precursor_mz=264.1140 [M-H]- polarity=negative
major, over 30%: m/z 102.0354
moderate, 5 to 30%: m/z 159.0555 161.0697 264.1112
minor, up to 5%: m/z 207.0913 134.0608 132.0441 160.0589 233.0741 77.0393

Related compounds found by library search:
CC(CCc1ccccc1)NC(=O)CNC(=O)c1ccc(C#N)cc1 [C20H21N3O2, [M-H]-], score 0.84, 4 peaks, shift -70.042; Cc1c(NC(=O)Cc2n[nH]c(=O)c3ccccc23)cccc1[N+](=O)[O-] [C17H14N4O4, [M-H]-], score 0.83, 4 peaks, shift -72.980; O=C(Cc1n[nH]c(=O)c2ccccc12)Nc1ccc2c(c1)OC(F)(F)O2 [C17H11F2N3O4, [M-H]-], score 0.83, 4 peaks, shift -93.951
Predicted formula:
C16H15N3O
Give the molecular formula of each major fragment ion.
161.0697 C9H9N2O-; 102.0354 C7H4N-
Enter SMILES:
CNC(=O)c1ccccc1NCc1ccccc1C#N
Which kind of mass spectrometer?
Bruker timsTOF Pro 2
Collision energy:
stepped 20/40/60 eV
CCS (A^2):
165.0
